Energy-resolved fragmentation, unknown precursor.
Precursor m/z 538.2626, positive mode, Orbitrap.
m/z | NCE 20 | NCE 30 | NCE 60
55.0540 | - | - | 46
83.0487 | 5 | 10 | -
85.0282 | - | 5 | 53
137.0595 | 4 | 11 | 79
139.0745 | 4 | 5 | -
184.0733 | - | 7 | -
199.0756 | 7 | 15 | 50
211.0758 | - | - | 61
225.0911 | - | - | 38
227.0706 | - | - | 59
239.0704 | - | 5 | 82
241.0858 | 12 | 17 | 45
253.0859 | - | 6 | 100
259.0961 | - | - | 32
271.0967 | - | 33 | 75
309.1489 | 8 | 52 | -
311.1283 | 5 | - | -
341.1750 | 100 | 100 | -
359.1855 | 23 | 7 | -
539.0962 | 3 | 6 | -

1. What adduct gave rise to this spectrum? [M+NH4]+
2. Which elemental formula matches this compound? C27H36O10
3. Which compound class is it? Phenylpropanoids and polyketides > Diarylheptanoids > Cyclic diarylheptanoids
4. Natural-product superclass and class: Shikimates and Phenylpropanoids / Diarylheptanoids
5. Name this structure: Myricanol-15-glucoside
6. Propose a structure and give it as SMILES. c12cc(c(OC3OC(CO)C(O)C(O)C3O)c(OC)c1OC)CCCCC(O)CCc1ccc(O)c-2c1
7. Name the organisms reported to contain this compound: Morella rubra, Morella nana, among others
